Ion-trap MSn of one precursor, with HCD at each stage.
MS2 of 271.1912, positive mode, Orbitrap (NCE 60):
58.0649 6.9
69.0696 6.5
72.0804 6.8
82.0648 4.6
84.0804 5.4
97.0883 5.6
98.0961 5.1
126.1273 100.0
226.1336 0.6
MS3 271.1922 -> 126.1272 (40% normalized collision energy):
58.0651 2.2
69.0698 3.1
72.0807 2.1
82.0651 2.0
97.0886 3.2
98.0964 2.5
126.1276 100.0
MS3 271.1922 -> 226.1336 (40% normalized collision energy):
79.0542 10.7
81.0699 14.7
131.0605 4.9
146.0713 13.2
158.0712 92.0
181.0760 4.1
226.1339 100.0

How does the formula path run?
C16H23N4+ -(C8H7N3)-> C8H16N+
C16H23N4+ -(C2H7N)-> C14H16N3+
ADDUCT: [M+H]+
FORMULA: C16H22N4
SMILES: CCN1CCC(CNc2ncnc3ccccc23)CC1
